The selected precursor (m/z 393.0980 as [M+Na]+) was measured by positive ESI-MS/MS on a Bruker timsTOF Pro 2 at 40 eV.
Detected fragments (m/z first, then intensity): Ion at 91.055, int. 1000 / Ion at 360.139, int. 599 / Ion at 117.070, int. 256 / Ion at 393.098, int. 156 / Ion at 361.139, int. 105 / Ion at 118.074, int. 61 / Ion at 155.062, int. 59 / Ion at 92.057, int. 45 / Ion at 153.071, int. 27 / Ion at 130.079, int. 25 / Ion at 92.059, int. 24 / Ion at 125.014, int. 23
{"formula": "C20H19ClN2O3", "groups": "alcohol; benzene ring; aryl chloride", "smiles": "O=c1ccc(-c2ccccc2)nn1CC(O)COCc1ccccc1Cl"}
